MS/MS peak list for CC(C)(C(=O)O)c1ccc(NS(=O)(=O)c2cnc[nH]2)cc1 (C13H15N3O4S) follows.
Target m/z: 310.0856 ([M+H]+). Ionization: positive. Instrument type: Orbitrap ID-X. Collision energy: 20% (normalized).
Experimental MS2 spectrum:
strong (>30%): 134.0964 [C9H12N+] 179.0941 [C10H13NO2+] 264.0802 [C12H14N3O2S+]
medium (5-30%): 310.0858 [C13H16N3O4S+]
weak (<5%): 133.0887 [C9H11N+]
